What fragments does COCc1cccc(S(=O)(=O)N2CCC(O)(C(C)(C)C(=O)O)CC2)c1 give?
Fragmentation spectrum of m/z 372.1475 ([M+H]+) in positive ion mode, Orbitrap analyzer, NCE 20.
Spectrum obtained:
122.096,0.04 C8H12N+; 185.027,0.02 C8H9O3S+; 214.053,0.10 C9H12NO3S+; 276.105,0.03 C15H18NO2S+; 294.116,0.07 C15H20NO3S+; 308.131,1.00 C16H22NO3S+; 322.110,0.02 C16H20NO4S+; 354.136,0.02 C17H24NO5S+
